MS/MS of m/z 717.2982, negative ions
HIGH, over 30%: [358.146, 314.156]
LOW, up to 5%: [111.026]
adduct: [2M-H]-
neutral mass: 359.1533
formula: C20H22FNO4
precursor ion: C40H43F2N2O8-
groups: carboxylic acid; methoxy; tertiary amine; benzene ring; piperidine; aryl fluoride
smiles: COc1cccc(C(C(=O)O)N2CCC(Oc3cccc(F)c3)CC2)c1
instrument: Bruker timsTOF Pro 2
collision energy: 20 eV
ccs: 278.0
